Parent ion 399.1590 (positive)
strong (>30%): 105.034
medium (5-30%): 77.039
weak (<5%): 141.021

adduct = [M+H]+
candidate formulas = C21H23ClN4O2 (+1.9 ppm), C19H24F6S (+3.6 ppm), C27H20F2O (+8.8 ppm), C14H28FN4O4PS (-9.0 ppm); 136 CHNOPSFCl formulas within 10 ppm
formula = C21H23ClN4O2
fragments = 105.034 C7H5O+, 77.039 C6H5+
smiles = O=C(NC1CCN(c2ncccc2Cl)C1)C1CCCN1C(=O)c1ccccc1
instrument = Bruker timsTOF Pro 2
collision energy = 60 eV
ccs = 189.2
